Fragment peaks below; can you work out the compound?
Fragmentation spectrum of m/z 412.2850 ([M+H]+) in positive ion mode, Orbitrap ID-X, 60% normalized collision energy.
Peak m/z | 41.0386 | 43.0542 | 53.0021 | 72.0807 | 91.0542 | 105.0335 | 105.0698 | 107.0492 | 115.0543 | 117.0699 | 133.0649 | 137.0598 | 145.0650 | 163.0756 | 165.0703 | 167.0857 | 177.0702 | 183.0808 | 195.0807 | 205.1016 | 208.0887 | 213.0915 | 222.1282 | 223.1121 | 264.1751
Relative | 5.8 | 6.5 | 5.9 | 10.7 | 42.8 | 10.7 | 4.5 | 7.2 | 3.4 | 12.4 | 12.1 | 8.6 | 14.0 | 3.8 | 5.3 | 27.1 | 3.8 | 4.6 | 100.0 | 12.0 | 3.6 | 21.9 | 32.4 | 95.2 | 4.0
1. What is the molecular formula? C26H37NO3
2. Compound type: Diphenylmethanes
3. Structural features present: ester, alcohol, tertiary amine, benzene ring
4. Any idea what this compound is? Fesoterodine
5. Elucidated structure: CC(C)C(=O)Oc1ccc(CO)cc1C(CCN(C(C)C)C(C)C)c1ccccc1
